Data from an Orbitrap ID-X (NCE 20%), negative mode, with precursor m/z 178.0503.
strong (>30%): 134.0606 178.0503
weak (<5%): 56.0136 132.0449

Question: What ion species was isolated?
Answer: [M-H]-
Question: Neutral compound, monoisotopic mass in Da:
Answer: 179.0582
Question: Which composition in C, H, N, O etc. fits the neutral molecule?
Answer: C9H9NO3
Question: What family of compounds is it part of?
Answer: Benzenoids > Benzene and substituted derivatives > Benzoic acids and derivatives
Question: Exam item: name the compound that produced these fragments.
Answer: Hippuric acid
Question: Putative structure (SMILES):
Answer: O=C(O)CNC(=O)c1ccccc1
